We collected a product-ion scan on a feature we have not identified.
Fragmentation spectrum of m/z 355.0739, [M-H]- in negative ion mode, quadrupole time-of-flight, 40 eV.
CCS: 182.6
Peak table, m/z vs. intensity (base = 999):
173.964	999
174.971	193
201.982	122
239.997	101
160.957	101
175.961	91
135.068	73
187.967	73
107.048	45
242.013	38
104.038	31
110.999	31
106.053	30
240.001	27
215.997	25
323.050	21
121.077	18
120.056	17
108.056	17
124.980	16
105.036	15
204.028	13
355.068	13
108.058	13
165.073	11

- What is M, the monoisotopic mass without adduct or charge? 356.0807
- Elemental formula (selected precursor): C15H17Cl2N4O2-
- Which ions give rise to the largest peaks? 187.967 C7H4Cl2NO-, 160.957 C6H3Cl2O-, 135.068 C6H7N4-, 110.999 C6H4Cl-, 104.038 C6H4N2-
- What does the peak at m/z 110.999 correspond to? C6H4Cl-
- Neutral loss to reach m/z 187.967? C8H13N3O
- Empirical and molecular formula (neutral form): C15H18Cl2N4O2
- how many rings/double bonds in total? 8
- Present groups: methoxy, tertiary amine, benzene ring, pyrrolidine, aryl chloride
- Structure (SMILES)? COc1c(Cl)cc(Cl)cc1CN1CC(OC)C(c2c[nH]nn2)C1
